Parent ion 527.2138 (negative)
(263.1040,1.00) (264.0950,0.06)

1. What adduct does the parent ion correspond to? [2M-H]-
2. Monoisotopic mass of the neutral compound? 264.1110
3. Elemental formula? C13H16N2O4
4. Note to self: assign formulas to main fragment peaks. 263.1040 C13H15N2O4-
5. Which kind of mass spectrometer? Bruker timsTOF Pro 2
6. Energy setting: 20 eV
7. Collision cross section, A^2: 216.3
